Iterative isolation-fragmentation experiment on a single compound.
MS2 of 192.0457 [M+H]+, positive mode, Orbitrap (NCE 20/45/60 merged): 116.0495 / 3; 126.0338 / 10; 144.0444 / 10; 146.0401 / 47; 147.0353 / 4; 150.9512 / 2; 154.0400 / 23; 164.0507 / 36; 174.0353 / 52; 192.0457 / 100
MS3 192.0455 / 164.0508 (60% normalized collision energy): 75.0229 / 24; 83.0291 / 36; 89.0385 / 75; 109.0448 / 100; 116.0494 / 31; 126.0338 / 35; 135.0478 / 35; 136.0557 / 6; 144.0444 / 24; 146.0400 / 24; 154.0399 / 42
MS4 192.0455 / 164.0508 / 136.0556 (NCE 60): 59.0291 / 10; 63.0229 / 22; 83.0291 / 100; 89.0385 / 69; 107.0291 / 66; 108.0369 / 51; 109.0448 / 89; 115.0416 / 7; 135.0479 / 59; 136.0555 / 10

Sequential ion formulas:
C10H7FNO2+, minus CO gives C9H7FNO+, minus CO gives C8H7FN+
{"formula": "C10H6FNO2", "smiles": "C(=O)(O)c1cc(F)cc2cccnc12"}
